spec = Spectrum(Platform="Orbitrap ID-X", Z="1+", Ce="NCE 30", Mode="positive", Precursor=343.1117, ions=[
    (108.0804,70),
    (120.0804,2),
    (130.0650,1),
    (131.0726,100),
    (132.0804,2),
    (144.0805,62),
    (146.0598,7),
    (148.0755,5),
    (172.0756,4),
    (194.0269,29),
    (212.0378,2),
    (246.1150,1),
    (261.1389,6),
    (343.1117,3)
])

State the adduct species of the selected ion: [M+H]+
Mass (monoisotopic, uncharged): 342.1038
Looking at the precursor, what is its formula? C18H19N2O3S+
Peak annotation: 194.0269 C9H8NO2S+, 148.0755 C9H10NO+, 146.0598 C9H8NO+, 131.0726 C9H9N+, 108.0804 C7H10N+
Label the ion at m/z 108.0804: C7H10N+
What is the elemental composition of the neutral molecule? C18H18N2O3S
Which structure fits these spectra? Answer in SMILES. c1(S(=O)(=O)CC(=O)Nc2ccc(C)cc2)cn(C)c2ccccc12
